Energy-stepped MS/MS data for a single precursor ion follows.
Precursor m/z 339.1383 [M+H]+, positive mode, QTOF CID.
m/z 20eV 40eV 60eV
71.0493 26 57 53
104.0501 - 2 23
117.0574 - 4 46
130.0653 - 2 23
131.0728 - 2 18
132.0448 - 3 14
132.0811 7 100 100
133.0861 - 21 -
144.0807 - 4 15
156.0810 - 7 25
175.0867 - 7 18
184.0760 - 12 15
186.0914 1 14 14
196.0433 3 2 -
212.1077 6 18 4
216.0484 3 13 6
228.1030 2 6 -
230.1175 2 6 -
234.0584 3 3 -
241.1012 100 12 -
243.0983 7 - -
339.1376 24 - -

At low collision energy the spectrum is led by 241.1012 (C11H17N2O2S+); at high energy, 132.0811 (C9H10N+) takes over.
For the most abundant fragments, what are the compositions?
241.1012 C11H17N2O2S+; 216.0484 C12H10NOS+; 212.1077 C14H14NO+; 186.0914 C12H12NO+; 184.0760 C12H10NO+; 156.0810 C11H10N+; 144.0807 C10H10N+; 132.0811 C9H10N+
Suggest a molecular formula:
C16H22N2O4S
Any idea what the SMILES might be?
CN(C)S(=O)(=O)c1ccc2c(c1)N(C(=O)C1CCCO1)CCC2
